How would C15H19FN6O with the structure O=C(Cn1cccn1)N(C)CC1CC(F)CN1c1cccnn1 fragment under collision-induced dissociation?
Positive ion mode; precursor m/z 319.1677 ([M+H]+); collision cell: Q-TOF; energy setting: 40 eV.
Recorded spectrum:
180.0938:100 160.0876:49 81.0456:13 96.0813:11 132.0582:4 133.0766:4 108.0815:3 211.1362:3
Ion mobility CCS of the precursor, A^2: 167.1
